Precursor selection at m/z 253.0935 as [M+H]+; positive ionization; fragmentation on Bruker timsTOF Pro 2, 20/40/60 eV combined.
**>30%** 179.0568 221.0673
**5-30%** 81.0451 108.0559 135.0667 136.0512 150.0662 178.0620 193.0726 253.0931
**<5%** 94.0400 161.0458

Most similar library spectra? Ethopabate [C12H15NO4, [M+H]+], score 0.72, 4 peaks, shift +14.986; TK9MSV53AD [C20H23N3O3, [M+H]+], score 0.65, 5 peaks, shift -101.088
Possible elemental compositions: C10H12N4O4 (+1.5 ppm), C8H14F2N4OS (+2.3 ppm), C7H13FN4O5 (-3.1 ppm), C8H17FN4S2 (-6.5 ppm), C5H12F4N4O3 (+6.6 ppm); 18 CHNOPSFCl formulas within 10 ppm
What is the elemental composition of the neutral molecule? C10H12N4O4
Which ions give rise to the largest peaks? 221.0673 C9H9N4O3+, 179.0568 C7H7N4O2+, 135.0667 C6H7N4+
Equivalents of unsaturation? 7
Which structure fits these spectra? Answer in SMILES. COC(=O)CCc1nc2c([nH]1)c(=O)[nH]c(=O)n2C
Record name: methyl 3-(3-methyl-2,6-dioxo-2,3,6,7-tetrahydro-1H-purin-8-yl)propanoate
